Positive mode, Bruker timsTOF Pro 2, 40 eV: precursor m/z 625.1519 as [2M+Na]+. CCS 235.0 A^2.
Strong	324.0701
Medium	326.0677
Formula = C13H19NO3S2
Fragments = 324.0701 C13H19NNaO3S2+
